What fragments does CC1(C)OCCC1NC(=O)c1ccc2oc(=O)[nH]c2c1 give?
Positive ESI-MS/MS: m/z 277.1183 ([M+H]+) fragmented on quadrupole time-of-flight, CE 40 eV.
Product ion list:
78.0346 = 3; 79.0551 = 2; 81.0705 = 4; 98.0969 = 6; 99.0806 = 3; 106.0292 = 14; 116.1077 = 9; 134.0244 = 22; 136.0398 = 5; 162.0195 = 100; 179.0453 = 3.
